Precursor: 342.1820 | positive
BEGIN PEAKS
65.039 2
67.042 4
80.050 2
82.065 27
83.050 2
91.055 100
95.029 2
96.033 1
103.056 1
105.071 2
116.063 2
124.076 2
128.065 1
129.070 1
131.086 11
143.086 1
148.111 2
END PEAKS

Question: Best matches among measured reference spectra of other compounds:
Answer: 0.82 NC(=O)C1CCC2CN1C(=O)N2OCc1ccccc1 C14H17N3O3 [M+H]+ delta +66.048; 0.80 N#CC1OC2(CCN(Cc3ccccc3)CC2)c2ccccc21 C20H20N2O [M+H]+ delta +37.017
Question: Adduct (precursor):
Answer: [M+H]+
Question: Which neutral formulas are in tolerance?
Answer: C12H29ClN5O2P (0.0 ppm), C19H23N3O3 (+2.3 ppm), C17H20FN7 (-5.0 ppm); 41 CHNOPSFCl formulas within 10 ppm
Question: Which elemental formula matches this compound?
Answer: C19H23N3O3
Question: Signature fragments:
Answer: 91.055 = benzyl/tropylium
Question: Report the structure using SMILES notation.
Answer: Cc1noc(C)c1CCN1C(=O)NC(C)(CCc2ccccc2)C1=O
Question: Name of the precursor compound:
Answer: 3-[2-(3,5-dimethyl-1,2-oxazol-4-yl)ethyl]-5-methyl-5-(2-phenylethyl)imidazolidine-2,4-dione
Question: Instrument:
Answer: Bruker timsTOF Pro 2
Question: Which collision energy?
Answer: 60 eV
Question: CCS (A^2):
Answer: 171.4
